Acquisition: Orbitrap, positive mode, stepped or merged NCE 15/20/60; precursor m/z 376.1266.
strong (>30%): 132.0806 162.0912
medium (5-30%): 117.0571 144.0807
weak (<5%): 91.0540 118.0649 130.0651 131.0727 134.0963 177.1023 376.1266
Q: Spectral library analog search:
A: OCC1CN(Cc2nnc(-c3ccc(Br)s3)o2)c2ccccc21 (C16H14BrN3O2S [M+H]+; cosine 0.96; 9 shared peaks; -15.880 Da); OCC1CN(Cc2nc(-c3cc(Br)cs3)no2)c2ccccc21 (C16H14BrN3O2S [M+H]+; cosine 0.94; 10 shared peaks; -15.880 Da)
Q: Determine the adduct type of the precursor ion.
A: [M+H]+
Q: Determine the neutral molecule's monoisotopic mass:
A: 375.1195
Q: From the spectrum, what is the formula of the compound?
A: C19H16F3N3O2
Q: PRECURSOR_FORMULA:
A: C19H17F3N3O2+
Q: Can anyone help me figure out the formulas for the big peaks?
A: 162.0912 C10H12NO+, 144.0807 C10H10N+, 132.0806 C9H10N+, 118.0649 C8H8N+, 117.0571 C8H7N+
Q: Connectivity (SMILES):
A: c1(-c2cccc(C(F)(F)F)c2)noc(CN2CC(CO)c3ccccc32)n1
